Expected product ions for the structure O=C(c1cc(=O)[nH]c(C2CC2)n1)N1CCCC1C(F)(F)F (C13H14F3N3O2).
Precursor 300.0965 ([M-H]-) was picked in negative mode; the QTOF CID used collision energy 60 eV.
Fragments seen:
# > 30 %
185.0356 160.0516 157.0416 145.0407 117.0460
# 5–30 %
224.0463 212.0468 211.0541 173.0355 135.0566 134.0490 102.0350 91.0307 90.0353 66.0352 65.9992
